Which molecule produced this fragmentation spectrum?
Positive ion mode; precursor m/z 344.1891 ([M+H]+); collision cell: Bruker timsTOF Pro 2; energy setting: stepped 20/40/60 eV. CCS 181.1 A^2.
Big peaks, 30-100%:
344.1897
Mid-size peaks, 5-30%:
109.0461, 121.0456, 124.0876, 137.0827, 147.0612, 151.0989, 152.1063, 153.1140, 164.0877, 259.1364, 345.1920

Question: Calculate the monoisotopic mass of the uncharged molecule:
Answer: 343.1808
Question: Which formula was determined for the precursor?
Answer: C18H23FN5O+
Question: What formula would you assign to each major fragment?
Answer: 259.1364 C14H16FN4+, 164.0877 C10H11FN+, 153.1140 C7H13N4+, 147.0612 C10H8F+, 109.0461 C7H6F+
Question: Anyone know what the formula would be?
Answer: C18H22FN5O
Question: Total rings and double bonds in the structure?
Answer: 10
Question: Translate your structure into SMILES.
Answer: CCc1nnc2n1CCN(C(C(=O)NC1CC1)c1ccc(F)cc1)C2
Question: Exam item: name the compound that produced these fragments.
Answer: N-cyclopropyl-2-{3-ethyl-5H,6H,7H,8H-[1,2,4]triazolo[4,3-a]pyrazin-7-yl}-2-(4-fluorophenyl)acetamide
